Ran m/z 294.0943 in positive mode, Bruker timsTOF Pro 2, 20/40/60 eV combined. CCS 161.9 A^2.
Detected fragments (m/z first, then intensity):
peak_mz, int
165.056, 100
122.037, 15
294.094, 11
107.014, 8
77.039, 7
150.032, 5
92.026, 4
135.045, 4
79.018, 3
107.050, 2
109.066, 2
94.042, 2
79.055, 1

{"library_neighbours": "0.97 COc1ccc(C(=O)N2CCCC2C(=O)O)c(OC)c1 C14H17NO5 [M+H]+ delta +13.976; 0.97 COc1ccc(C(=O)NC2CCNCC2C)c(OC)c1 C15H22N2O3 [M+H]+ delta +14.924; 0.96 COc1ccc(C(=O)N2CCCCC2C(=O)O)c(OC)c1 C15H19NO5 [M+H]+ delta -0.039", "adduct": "[M+H]+", "formula": "C15H13F2NO3", "precursor_ion": "C15H14F2NO3+", "rdbe": "9", "groups": "amide, methoxy, benzene ring, aryl fluoride", "smiles": "c1(F)ccc(F)c(NC(=O)c2cc(OC)ccc2OC)c1"}
